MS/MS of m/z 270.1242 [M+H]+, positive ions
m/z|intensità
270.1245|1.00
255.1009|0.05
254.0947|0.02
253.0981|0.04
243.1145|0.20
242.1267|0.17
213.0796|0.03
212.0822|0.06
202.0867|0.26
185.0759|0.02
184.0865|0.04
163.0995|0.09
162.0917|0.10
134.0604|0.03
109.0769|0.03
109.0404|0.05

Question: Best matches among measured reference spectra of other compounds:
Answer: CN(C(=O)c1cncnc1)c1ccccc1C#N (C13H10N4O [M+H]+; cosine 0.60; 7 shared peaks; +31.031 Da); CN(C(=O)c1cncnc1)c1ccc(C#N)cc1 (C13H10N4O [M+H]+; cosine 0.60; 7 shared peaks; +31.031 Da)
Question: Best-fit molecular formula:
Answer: C15H15N3O2
Question: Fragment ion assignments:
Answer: 255.1009 C14H13N3O2+, 253.0981 C15H13N2O2+, 212.0822 C12H10N3O+, 184.0865 C11H10N3+, 163.0995 C10H13NO+, 162.0917 C10H12NO+, 134.0604 C8H8NO+, 109.0404 C5H5N2O+
Question: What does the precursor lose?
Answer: CH3 (a methyl radical) to 255.1009, H3N (ammonia) to 253.0981
Question: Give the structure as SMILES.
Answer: Cc1ccc2c(c1)OC(C)CN2C(=O)c1ccnnc1
Question: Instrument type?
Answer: Bruker timsTOF Pro 2
Question: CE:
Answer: 20 eV
Question: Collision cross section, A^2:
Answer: 165.6
